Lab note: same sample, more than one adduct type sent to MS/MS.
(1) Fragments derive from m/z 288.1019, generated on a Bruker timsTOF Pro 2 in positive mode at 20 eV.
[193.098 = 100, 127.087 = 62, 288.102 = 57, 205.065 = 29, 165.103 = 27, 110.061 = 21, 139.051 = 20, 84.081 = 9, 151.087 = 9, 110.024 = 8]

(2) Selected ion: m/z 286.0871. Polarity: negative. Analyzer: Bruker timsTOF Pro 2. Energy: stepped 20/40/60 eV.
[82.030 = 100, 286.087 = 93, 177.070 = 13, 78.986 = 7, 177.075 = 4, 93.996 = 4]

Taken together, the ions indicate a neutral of 287.0946 from 288.1019 as [M+H]+, 287.0944 from 286.0871 as [M-H]-.
Question: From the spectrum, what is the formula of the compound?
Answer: C11H17N3O4S
Question: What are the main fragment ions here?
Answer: from the [M+H]+ precursor, 205.065 C7H13N2O3S+; 193.098 C10H13N2O2+; 165.103 C9H13N2O+; 127.087 C6H11N2O+; 110.061 C6H8NO+
Question: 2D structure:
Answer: Cc1cc(C(=O)N2CCCC(NS(C)(=O)=O)C2)no1
Question: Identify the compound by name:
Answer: N-[1-(5-methyl-1,2-oxazole-3-carbonyl)piperidin-3-yl]methanesulfonamide
